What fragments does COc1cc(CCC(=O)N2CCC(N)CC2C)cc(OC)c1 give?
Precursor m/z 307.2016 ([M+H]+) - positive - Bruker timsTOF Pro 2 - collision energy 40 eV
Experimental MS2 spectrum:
strong (>30%): 98.096 151.076 165.092
medium (5-30%): 79.054 81.070 105.070 135.082 150.066 193.087
weak (<5%): 69.070 70.065 77.039 91.054 121.066
CCS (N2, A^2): 172.3
